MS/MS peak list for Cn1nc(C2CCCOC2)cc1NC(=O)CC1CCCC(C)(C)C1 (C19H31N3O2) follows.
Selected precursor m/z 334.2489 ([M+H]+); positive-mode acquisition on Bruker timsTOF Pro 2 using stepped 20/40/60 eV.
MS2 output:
Mz = 69.070 | abundance = 3 | ann = C5H9+; Mz = 98.071 | abundance = 5 | ann = C4H8N3+; Mz = 110.072 | abundance = 24 | ann = C5H8N3+; Mz = 136.088 | abundance = 2 | ann = C7H10N3+; Mz = 152.118 | abundance = 3 | ann = C8H14N3+; Mz = 164.119 | abundance = 16 | ann = C9H14N3+; Mz = 182.129 | abundance = 60 | ann = C9H16N3O+; Mz = 262.191 | abundance = 2 | ann = C15H24N3O+; Mz = 316.238 | abundance = 2 | ann = C19H30N3O+; Mz = 334.249 | abundance = 100 | ann = C19H32N3O2+
